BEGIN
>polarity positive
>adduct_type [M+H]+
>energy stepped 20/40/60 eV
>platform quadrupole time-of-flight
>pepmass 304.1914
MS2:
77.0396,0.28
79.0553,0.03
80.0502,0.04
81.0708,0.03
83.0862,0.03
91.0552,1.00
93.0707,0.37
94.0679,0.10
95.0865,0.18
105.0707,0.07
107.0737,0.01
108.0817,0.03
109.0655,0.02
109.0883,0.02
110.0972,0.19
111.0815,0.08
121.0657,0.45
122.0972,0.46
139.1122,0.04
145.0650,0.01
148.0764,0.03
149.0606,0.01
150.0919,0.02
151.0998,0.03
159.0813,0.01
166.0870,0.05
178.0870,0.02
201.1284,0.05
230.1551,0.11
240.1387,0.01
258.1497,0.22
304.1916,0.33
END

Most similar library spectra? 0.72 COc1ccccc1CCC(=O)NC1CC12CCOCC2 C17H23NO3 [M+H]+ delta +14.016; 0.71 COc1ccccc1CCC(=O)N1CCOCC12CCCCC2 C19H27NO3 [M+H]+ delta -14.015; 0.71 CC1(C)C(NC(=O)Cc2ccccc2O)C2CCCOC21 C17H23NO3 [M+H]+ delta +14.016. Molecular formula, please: C18H25NO3. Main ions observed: 122.0972 C8H12N+, 121.0657 C8H9O+, 93.0707 C7H9+, 91.0552 C7H7+, 77.0396 C6H5+. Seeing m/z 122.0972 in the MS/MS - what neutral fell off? C10H14O3. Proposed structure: CCOC1CC(NC(=O)COc2ccccc2C)C12CCC2.
